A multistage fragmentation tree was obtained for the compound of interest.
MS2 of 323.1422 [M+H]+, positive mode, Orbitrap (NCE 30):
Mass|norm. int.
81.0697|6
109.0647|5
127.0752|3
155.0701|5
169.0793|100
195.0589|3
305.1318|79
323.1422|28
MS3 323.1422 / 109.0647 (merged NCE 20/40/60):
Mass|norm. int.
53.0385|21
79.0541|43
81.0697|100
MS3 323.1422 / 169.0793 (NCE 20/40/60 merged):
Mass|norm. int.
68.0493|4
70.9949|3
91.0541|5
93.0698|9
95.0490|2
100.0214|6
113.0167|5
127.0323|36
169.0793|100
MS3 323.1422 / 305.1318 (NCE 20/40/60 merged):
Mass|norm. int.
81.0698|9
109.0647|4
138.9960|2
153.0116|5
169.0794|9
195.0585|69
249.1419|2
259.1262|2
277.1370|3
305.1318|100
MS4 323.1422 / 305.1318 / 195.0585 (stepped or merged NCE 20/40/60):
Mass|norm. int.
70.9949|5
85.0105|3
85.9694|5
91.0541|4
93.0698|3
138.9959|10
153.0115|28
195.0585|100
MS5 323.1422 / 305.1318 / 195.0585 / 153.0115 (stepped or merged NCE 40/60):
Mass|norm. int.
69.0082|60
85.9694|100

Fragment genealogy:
C16H23N2O3S+, minus C9H14N2O2S gives C7H9O+
C16H23N2O3S+, minus C8H10O3 gives C8H13N2S+
C16H23N2O3S+, minus H2O gives C16H21N2O2S+, minus C7H10O gives C9H11N2OS+, minus C3H6 gives C6H5N2OS+
formula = C16H22N2O3S
name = 2-[(6-methyl-4,5,6,7-tetrahydro-1,3-benzothiazol-2-yl)carbamoyl]cyclohexanecarboxylic acid
smiles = C(=O)(Nc1nc2c(s1)CC(C)CC2)C1CCCCC1C(=O)O
